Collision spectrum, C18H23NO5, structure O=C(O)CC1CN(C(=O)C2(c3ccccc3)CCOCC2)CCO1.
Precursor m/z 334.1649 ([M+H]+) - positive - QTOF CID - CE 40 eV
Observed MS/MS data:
83.049 28 C5H7O+
91.055 858 C7H7+
103.054 218 C8H7+
105.033 24
105.070 391 C8H9+
115.055 78 C9H7+
116.062 48 C9H8+
117.070 440 C9H9+
119.085 34 C9H11+
128.063 140 C10H8+
128.072 50 C6H10NO2+
131.086 999 C10H11+
133.066 54 C9H9O+
133.102 64 C10H13+
143.086 478 C11H11+
146.082 41 C6H12NO3+
161.097 430 C11H13O+
316.156 27 C18H22NO4+
CCS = 170.5
